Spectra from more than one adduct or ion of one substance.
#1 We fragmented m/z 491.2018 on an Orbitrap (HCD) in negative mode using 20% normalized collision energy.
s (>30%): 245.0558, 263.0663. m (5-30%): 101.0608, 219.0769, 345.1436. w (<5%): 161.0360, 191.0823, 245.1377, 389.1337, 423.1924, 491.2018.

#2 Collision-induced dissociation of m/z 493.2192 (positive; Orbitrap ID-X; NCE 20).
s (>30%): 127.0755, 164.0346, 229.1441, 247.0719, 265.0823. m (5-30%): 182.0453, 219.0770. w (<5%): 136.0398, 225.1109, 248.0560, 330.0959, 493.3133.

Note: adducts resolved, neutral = 492.2091 from 491.2018 as [M-H]-, 492.2119 from 493.2192 as [M+H]+.
Question: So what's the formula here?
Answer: C24H32N2O9
Question: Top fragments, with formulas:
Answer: from the [M+H]+ precursor, 265.0823 C12H13N2O5+; 247.0719 C12H11N2O4+; 229.1441 C12H21O4+; 164.0346 C8H6NO3+; 127.0755 C7H11O2+
Question: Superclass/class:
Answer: Benzenoids > Benzene and substituted derivatives > Benzoic acids and derivatives
Question: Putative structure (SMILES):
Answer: C(=CC)(NC(=O)c1cccc(NC=O)c1O)C(=O)OC(C)C(OC(=O)C(C)CC)C(CC)C(=O)O
